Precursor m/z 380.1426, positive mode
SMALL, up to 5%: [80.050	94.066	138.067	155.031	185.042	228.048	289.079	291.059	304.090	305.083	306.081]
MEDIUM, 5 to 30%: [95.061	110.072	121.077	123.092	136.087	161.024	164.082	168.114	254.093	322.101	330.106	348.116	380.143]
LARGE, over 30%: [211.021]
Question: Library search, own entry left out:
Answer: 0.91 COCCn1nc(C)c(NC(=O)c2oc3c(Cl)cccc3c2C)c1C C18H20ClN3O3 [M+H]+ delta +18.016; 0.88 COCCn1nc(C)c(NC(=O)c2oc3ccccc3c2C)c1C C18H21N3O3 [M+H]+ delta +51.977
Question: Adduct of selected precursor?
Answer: [M+H]+
Question: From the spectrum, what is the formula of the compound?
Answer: C18H19F2N3O4
Question: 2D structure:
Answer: COCCn1nc(C)c(NC(=O)c2cc3ccc(OC(F)F)cc3o2)c1C
Question: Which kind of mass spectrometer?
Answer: Bruker timsTOF Pro 2
Question: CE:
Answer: 40 eV
Question: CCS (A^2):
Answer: 197.9
